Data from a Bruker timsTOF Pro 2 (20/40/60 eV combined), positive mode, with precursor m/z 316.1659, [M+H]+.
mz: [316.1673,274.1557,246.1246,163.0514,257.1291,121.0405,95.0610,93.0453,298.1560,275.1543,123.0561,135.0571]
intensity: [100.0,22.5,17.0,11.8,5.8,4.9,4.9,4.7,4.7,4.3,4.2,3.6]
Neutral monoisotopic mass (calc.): 315.1583
What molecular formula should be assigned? C17H21N3O3
Determine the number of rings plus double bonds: 9
Predicted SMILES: C12COCC1N(C(=O)c1ccnc(NC(C)=O)c1)CC21CCC1
